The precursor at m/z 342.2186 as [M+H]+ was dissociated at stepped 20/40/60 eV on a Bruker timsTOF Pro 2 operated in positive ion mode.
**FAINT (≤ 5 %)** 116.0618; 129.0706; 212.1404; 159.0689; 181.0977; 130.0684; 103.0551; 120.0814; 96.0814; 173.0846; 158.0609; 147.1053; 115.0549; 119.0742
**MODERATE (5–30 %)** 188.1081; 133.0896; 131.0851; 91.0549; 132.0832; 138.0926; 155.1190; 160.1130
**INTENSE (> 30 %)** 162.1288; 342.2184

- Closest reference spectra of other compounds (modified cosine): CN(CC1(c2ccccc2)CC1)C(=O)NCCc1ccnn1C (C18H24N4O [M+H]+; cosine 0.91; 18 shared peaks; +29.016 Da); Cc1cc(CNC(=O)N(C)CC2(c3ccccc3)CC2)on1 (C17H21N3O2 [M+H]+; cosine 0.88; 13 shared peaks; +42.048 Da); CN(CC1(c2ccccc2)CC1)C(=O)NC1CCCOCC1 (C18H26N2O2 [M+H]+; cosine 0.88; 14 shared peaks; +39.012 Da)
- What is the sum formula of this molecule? C20H27N3O2
- Anyone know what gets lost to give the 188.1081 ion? C8H14N2O
- Assigned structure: C(=O)(NCC(C)c1c(C)noc1C)N(C)CC1(c2ccccc2)CC1
